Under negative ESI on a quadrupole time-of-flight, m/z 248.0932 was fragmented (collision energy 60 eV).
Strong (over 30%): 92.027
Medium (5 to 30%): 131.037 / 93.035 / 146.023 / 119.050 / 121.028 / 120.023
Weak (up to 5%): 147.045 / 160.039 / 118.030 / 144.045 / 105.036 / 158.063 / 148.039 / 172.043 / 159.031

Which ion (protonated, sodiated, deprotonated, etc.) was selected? [M-H]-
Candidate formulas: C13H15NO4 (+1.5 ppm), C11H17F2NOS (+2.3 ppm), C14H11N5 (-3.9 ppm), C8H15F4NO3 (+6.7 ppm); 10 CHNOPSFCl formulas within 10 ppm
MolecularFormula: C13H15NO4
Fragmentation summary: 146.023 C8H4NO2-; 93.035 C6H5O-; 92.027 C6H4O-
Precursor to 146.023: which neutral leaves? C5H10O2
Best-matching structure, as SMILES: COc1ccc(C(=O)N(CC(=O)O)C2CC2)cc1
